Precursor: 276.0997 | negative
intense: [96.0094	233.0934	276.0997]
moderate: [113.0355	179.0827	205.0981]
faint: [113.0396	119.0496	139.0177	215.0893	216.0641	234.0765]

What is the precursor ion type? [M-H]-. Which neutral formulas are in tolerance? C13H15N3O4 (+2.6 ppm), C12H20ClNO4 (-4.0 ppm), C8H16ClN7O2 (+5.7 ppm), C13H18ClF2NO (+8.9 ppm); 22 CHNOPSFCl formulas within 10 ppm. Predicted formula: C13H15N3O4. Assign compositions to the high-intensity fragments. 233.0934 C12H13N2O3-; 205.0981 C11H13N2O2-; 179.0827 C9H11N2O2-; 113.0355 C4H5N2O2-; 96.0094 C4H2NO2-. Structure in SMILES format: O=C(CC1NC(=O)NC1=O)NC1CCCc2occc21. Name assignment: 2-(2,5-dioxoimidazolidin-4-yl)-N-(4,5,6,7-tetrahydro-1-benzofuran-4-yl)acetamide. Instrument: Bruker timsTOF Pro 2. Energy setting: 20 eV. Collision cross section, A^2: 165.9.
